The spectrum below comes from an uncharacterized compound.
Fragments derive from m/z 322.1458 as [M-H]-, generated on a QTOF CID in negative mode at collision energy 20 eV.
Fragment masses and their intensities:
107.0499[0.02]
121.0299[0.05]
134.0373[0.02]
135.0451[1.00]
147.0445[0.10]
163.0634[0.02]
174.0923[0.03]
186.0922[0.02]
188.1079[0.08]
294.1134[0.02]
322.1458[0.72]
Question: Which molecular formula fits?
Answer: C20H21NO3
Question: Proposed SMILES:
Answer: O=C(N1CCOc2ccc(O)cc2C1)C1(c2ccccc2)CCC1
